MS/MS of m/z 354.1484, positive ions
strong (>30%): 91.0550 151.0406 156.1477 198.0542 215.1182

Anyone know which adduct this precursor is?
[M+H]+
Formulas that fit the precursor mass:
C16H23N3O4S (+0.6 ppm), C12H16F5N7 (+6.8 ppm), C14H22F3N3O2S (+7.5 ppm); 65 CHNOPSFCl formulas within 10 ppm
Anyone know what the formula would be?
C16H23N3O4S
Which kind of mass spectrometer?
Bruker timsTOF Pro 2
Which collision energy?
20/40/60 eV combined
CCS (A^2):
194.6
